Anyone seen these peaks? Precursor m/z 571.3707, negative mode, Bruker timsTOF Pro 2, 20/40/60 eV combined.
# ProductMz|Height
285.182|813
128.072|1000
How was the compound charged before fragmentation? [2M-H]-. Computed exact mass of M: 286.1893. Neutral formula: C14H26N2O4. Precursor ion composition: C28H51N4O8-. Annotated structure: COC(CC)(CC)CNC(=O)N1CCC(C)(C(=O)O)C1.
